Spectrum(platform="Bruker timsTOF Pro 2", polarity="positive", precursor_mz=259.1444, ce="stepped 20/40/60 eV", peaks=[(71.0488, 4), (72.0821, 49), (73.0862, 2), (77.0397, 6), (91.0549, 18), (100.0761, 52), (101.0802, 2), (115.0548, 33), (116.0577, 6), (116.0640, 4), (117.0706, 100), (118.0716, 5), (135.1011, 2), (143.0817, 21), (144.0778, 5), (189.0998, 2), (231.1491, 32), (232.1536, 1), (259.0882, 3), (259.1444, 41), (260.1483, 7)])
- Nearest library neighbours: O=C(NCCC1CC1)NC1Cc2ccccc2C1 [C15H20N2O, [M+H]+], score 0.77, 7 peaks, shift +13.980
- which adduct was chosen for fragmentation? [M+H-CH3OH]+
- Molecule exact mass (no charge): 290.1630
- Formulas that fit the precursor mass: C16H22N2O3 (+1.0 ppm), C9H22N8OS (-1.3 ppm), C10H23N6O2P (+4.6 ppm), C16H25ClF2 (+7.1 ppm), C16H22F4 (-8.4 ppm); 14 CHNOPSFCl formulas within 10 ppm
- What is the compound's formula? C16H22N2O3
- Fragment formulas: 117.0706 C9H9+, 100.0761 C5H10NO+, 72.0821 C4H10N+
- how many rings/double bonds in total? 7
- Structure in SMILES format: COC(=O)C(C)(C)CNC(=O)NC1Cc2ccccc2C1
